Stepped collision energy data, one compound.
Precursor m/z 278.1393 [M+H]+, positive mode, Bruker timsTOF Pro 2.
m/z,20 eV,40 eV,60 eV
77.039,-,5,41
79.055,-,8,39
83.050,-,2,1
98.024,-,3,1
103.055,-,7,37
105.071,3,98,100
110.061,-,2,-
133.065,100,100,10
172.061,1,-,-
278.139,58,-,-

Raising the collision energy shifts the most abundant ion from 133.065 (C9H9O+) to 105.071 (C8H9+).
1. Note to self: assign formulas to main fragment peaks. 133.065 C9H9O+; 105.071 C8H9+; 103.055 C8H7+; 79.055 C6H7+; 77.039 C6H5+
2. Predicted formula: C15H19NO4
3. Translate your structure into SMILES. Cc1cccc(C)c1C(=O)N1CCC(O)(C(=O)O)CC1
